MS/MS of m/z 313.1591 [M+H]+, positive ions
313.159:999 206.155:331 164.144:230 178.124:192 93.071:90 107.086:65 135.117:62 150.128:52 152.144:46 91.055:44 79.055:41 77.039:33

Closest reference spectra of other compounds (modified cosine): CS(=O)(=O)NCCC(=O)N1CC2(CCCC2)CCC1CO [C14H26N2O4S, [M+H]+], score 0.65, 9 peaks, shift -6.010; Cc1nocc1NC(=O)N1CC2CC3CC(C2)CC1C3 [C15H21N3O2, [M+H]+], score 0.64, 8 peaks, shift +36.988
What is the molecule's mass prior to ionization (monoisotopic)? 312.1508
Possible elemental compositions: C15H24N2O3S (+3.4 ppm), C18H20F4 (+5.5 ppm), C12H20N6O4 (-8.9 ppm); 35 CHNOPSFCl formulas within 10 ppm
What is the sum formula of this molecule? C15H24N2O3S
Major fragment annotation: 206.155 C13H20NO+; 178.124 C11H16NO+; 164.144 C11H18N+
functional_groups: amide, sulfonamide, pyrrolidine
Please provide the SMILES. CC12CN(C(=O)C3CN(S(C)(=O)=O)C3)CC1C1CCC2C1
Instrument: Bruker timsTOF Pro 2
CE: 20/40/60 eV combined
Collision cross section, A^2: 170.7
